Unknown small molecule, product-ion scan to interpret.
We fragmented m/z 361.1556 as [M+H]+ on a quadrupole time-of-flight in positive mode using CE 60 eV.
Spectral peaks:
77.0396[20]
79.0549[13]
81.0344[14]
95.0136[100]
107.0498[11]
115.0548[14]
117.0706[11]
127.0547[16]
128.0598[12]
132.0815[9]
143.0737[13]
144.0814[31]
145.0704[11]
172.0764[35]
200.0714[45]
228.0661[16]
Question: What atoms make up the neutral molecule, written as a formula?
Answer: C22H20N2O3
Question: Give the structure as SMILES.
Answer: Cc1ccc(C(=O)Nc2ccc3c(c2)CCC3)cc1NC(=O)c1ccco1
